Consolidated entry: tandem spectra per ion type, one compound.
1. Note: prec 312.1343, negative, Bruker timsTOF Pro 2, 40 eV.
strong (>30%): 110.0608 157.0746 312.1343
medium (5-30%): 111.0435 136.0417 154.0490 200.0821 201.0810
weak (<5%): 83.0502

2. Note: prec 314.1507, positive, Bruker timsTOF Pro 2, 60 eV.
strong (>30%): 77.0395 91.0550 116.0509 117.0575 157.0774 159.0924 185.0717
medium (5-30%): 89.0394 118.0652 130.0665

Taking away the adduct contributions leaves 313.1416 from 312.1343 as [M-H]-; 313.1434 from 314.1507 as [M+H]+.
1. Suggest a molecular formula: C17H19N3O3
2. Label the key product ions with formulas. from the [M-H]- precursor, 200.0821 C11H10N3O-, 157.0746 C7H11NO3-, 136.0417 C7H6NO2-, 111.0435 C6H7O2-, 110.0608 C6H8NO-
3. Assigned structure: C1(C(=O)O)CCCC1NC(=O)c1cc(-c2ccccc2)nn1C
4. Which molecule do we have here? (1S,2R)-2-(1-methyl-3-phenyl-1H-pyrazole-5-amido)cyclopentane-1-carboxylic acid
